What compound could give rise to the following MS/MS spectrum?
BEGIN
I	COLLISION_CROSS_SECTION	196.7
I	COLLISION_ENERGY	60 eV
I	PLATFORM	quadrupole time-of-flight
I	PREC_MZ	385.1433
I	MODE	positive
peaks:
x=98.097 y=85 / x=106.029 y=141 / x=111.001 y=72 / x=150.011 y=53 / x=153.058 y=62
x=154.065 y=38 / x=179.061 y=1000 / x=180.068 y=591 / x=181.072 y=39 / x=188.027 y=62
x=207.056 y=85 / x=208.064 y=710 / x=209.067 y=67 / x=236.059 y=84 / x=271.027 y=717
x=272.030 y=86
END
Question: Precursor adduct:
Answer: [M+H]+
Question: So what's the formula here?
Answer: C20H21ClN4O2
Question: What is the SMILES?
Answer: CC1CC(N)CCN1C(=O)c1cc(-c2ccco2)n(-c2ccc(Cl)cc2)n1
